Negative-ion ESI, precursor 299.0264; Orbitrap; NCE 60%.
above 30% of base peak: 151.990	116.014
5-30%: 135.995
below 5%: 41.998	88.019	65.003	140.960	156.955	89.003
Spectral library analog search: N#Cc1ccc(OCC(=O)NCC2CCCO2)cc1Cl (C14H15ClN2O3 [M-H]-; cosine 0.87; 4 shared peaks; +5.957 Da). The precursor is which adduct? [M-H]-. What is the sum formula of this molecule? C12H13ClN2O3S. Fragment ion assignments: 135.995 C7H3ClN-; 41.998 CNO-. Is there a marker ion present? 41.998 = cyanate. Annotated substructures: amide, nitrile, sulfonamide, benzene ring, aryl chloride. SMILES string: C(=O)(NS(=O)(=O)c1ccc(C#N)c(Cl)c1)C(C)(C)C.
